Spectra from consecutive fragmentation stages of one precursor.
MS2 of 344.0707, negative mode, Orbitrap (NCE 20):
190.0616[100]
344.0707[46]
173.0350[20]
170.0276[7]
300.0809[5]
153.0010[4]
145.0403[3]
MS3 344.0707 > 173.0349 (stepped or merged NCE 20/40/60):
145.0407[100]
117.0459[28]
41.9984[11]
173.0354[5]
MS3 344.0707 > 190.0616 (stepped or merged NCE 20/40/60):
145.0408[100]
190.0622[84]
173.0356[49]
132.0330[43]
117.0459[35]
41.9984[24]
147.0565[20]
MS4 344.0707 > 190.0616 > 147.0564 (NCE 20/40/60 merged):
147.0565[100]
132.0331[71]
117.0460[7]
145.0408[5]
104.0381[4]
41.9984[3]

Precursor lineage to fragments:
C16H14N3O4S- -(C7H9NO2S)-> C9H5N2O2-
C16H14N3O4S- -(C7H6O2S)-> C9H8N3O2- -(CHNO)-> C8H7N2O-
{"adduct": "[M-H]-", "formula": "C16H15N3O4S", "smiles": "O=C(O)CC(NC(=O)Cn1c(=O)[nH]c2ccccc21)c1cccs1"}
